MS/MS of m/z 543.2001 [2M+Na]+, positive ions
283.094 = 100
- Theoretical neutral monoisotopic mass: 260.1049
- Determine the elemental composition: C15H16O4
- State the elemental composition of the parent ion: C30H32NaO8+
- MS2 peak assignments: 283.094 C15H16NaO4+
- MS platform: Bruker timsTOF Pro 2
- Which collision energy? 40 eV
- CCS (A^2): 232.1
